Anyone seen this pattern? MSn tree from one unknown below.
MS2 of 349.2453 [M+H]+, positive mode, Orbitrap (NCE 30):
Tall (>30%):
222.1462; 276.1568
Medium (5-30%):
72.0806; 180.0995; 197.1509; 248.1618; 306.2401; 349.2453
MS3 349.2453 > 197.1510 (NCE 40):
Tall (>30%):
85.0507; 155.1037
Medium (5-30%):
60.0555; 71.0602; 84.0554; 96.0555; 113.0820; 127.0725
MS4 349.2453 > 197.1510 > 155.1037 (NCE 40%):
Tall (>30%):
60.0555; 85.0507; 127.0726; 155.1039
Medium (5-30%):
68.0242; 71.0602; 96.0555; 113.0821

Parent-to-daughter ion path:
C16H29N8O+ -(C8H12N2O)-> C8H17N6+ -(C3H6)-> C5H11N6+
formula	C16H28N8O
smiles	CCNc1nc(NC(C)C)nc(N(C#N)C(C)C(=O)N(CC)CC)n1
